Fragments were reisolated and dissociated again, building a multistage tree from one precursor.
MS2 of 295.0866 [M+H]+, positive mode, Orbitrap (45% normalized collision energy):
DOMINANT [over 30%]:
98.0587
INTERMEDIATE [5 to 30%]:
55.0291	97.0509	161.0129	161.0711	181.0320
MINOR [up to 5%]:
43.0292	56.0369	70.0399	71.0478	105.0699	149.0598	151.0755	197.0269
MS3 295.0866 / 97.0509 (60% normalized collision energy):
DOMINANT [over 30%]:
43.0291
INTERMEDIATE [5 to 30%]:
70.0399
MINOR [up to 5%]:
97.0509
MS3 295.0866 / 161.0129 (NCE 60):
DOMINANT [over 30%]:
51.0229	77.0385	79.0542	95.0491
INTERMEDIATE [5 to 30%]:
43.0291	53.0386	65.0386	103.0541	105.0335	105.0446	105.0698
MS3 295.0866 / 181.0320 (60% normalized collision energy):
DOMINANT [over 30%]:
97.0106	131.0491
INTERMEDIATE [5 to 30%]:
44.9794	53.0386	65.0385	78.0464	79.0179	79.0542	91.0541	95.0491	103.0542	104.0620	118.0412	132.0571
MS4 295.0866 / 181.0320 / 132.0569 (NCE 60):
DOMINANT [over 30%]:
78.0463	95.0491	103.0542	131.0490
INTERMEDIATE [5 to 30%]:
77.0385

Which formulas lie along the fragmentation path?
C12H15N4O3S+, minus C9H10O3S gives C3H5N4+
C12H15N4O3S+, minus C9H10O gives C3H5N4O2S+
C12H15N4O3S+, minus C3H6N4O gives C9H9O2S+, minus HOS gives C9H8O+
Candidate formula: C12H14N4O3S. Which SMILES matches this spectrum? Cn1nncc1NS(=O)(=O)c1ccc2c(c1)CCCO2. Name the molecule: N-(1-methyl-1H-1,2,3-triazol-5-yl)-3,4-dihydro-2H-1-benzopyran-6-sulfonamide.
